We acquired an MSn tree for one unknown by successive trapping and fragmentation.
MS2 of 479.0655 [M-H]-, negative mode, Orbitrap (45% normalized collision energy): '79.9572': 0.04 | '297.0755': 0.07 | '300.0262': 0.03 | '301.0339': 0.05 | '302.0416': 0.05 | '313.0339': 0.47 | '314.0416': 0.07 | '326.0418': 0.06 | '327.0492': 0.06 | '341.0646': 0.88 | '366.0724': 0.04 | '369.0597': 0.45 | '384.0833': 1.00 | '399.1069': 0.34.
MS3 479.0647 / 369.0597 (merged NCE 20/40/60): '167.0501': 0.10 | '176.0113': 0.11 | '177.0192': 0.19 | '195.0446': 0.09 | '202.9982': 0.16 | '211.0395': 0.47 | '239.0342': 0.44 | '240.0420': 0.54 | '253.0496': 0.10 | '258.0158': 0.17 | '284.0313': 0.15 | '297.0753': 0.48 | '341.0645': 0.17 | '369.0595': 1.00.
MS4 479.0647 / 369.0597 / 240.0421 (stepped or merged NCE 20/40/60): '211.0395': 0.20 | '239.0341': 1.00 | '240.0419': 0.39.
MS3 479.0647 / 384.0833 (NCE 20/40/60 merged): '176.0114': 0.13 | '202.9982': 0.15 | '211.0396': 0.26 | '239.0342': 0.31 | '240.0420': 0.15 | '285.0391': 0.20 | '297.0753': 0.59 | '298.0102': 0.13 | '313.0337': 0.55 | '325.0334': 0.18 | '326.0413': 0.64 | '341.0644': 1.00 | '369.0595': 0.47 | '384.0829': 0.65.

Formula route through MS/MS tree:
C21H19O11S-, minus C2H6O3S gives C19H13O8-, minus C5H5O4 gives C14H8O4-
C21H19O11S-, minus CH3O3S gives C20H16O8-
Question: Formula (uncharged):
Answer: C21H20O11S
Question: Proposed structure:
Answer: COc1c2c(c(O)c3c(=O)c4c(OC)c(OS(=O)(=O)O)ccc4oc13)C1CCCC(C)(O2)O1
